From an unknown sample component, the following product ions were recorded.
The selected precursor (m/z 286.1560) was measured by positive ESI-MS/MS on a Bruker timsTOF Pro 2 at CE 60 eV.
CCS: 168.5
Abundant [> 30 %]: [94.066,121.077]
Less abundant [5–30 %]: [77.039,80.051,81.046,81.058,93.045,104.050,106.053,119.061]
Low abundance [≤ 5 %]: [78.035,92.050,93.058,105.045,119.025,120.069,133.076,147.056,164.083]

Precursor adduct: [M+H]+
Do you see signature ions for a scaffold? 77.039 = phenyl
What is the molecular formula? C16H19N3O2
Candidate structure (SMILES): O=C(NCCOc1ccccc1)C1CCCc2[nH]ncc21
